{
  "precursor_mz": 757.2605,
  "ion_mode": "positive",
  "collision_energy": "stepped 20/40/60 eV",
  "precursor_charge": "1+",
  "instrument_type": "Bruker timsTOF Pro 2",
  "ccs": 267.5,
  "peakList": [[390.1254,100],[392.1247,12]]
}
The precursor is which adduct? [2M+Na]+. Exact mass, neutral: 367.1354. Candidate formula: C20H21N3O2S.
